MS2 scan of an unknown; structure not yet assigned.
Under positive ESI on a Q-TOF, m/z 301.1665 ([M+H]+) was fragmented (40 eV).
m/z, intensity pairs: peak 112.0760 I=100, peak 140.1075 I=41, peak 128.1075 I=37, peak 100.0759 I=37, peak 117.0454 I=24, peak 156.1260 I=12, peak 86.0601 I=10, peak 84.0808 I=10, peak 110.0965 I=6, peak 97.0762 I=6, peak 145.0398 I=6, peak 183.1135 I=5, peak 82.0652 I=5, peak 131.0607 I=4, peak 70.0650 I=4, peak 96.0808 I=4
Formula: C16H20N4O2
Groups: amide; tertiary amine; nitrile; pyridine; morpholine
Smiles: Cc1cc(C#N)cnc1C(=O)NCC1(N2CCOCC2)CC1
Name: 5-cyano-3-methyl-N-{[1-(morpholin-4-yl)cyclopropyl]methyl}pyridine-2-carboxamide
